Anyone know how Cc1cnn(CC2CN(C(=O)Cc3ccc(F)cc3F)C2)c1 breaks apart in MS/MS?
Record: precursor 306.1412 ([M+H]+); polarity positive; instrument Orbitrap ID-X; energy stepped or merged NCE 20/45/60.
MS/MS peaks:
Mass: 70.0649; 83.0601; 95.0601; 121.0758; 123.0915; 127.0351; 135.0915; 153.1020; 224.0881; 306.1412
I: 10; 3; 15; 2; 5; 31; 15; 23; 17; 100
